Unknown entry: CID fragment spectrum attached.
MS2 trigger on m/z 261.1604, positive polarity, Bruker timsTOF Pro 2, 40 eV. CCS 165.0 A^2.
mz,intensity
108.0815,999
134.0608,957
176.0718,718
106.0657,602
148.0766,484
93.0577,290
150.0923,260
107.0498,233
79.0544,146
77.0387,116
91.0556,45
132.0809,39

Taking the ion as [M+H]+, the neutral mass is 261.1604 - 1.0073 = 260.1531 Da.
For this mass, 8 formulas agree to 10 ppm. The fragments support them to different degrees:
C8H20N8S -0.2 ppm, 44%
C12H21FN2O3 -1.9 ppm, 30%
C15H20N2O2 +2.5 ppm, 98%
C8H17FN8O +8.4 ppm, 65%
Checked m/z 176.0718 again - fits C10H10NO2+ under C15H20N2O2, nothing fits under C8H17FN8O.
In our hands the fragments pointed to C15H20N2O2: +2.5 ppm, RDBE 7.
Peak-by-peak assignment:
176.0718 C10H10NO2+, loss of C5H11N
150.0923 C9H12NO+, loss of C6H9NO
148.0766 C9H10NO+, loss of C6H11NO
134.0608 C8H8NO+, loss of C7H13NO
108.0815 C7H10N+, loss of C8H11NO2
106.0657 C7H8N+, loss of C8H13NO2
93.0577 C6H7N+, loss of C9H14NO2
Proposed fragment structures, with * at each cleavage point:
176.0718 *C(=O)c1cccc(NC(C)=O)c1C
150.0923 *c1cccc(NC(C)=O)c1C
148.0766 *c1cccc(NC(C)=O)c1C
108.0815 *Nc1cccc(*)c1C
In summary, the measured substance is CC(=O)Nc1cccc(C(=O)NC2(C)CCC2)c1C, of composition C15H20N2O2.
